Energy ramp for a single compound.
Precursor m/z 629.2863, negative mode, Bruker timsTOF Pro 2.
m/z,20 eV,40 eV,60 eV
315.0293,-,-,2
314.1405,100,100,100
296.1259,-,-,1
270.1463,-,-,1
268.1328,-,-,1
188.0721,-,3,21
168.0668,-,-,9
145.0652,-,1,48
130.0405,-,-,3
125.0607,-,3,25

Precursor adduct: [2M-H]-. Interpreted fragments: 314.1405 C18H20NO4-; 188.0721 C11H10NO2-; 145.0652 C10H9O-; 125.0607 C7H9O2-. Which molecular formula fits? C18H21NO4. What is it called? 4-(5-ethyl-1-benzofuran-3-amido)cyclohexane-1-carboxylic acid. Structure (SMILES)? CCc1ccc2occ(C(=O)NC3CCC(C(=O)O)CC3)c2c1.
